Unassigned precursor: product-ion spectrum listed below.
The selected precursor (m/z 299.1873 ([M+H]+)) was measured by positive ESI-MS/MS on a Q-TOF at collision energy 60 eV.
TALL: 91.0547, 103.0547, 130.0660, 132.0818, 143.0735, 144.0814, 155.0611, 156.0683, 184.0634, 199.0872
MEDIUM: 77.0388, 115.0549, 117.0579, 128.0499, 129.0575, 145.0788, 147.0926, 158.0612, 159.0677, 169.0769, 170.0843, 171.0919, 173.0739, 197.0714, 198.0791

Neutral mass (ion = [M+H]+): 299.1873 - 1.0073 = 298.1800 Da.
Candidate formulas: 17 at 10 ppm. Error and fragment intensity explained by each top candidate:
C14H23FN4O2 -1.6 ppm, 36%
C17H22N4O +2.2 ppm, 96%
C9H26N6O3S +4.4 ppm, 39%
C10H19FN10 +7.4 ppm, 76%
Taking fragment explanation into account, C17H22N4O ranks highest (+2.2 ppm; RDBE 9).
What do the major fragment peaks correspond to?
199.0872 C12H11N2O+, loss of C5H12N2
198.0791 C12H10N2O+, loss of C5H13N2
184.0634 C11H8N2O+, loss of C6H15N2
170.0843 C11H10N2+, loss of C6H13N2O
156.0683 C10H8N2+, loss of C7H15N2O
155.0611 C10H7N2+, loss of C7H16N2O
91.0547 C7H7+, loss of C10H16N4O
Which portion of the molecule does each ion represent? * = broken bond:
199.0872 *C(=O)c1cnn(-c2ccccc2C)c1C
198.0791 *C(=O)c1cnn(-c2ccccc2C)c1C
170.0843 *c1cnn(-c2ccccc2C)c1C
91.0547 *c1ccccc1C
The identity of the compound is Cc1ccccc1-n1ncc(C(=O)N2CCC(CN)C2)c1C, formula C17H22N4O.
